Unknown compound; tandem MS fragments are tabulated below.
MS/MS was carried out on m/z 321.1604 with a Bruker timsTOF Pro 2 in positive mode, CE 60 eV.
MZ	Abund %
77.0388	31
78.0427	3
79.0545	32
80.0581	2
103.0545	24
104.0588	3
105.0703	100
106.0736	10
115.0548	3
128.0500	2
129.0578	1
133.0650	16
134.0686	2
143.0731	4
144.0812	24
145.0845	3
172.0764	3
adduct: [M+H]+
fragments: 144.0812 C10H10N+; 105.0703 C8H9+; 77.0388 C6H5+
formula: C20H20N2O2
rdbe: 12
groups: amide, benzene ring, pyridine
smiles: Cc1cccc(C(=O)NCc2cc3ccccc3n(C)c2=O)c1C
